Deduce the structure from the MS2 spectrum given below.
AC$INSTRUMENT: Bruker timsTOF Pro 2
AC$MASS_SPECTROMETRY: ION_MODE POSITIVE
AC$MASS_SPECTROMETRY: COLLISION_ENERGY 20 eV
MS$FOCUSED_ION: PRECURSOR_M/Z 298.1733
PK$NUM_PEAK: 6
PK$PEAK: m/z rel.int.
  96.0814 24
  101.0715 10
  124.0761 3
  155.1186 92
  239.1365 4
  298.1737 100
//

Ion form [M+H]+; neutral M computed as 298.1733 - 1.0073 = 297.1660.
Accurate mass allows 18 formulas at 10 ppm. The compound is C15H21F2N3O (+2.5 ppm, 6 rings plus double bonds).
Given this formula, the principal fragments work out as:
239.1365 C13H17F2N2+, loss of C2H5NO
155.1186 C8H15N2O+, loss of C7H7F2N
101.0715 C4H9N2O+, loss of C11H13F2N
96.0814 C6H10N+, loss of C9H12F2N2O
Which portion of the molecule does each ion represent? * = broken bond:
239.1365 *CN1CCC(NCc2c(F)cccc2F)CC1
155.1186 *C1CCN(CC(=O)NC)CC1
96.0814 *CN1CCC(*)CC1
Identified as CNC(=O)CN1CCC(NCc2c(F)cccc2F)CC1 (molecular formula C15H21F2N3O).
A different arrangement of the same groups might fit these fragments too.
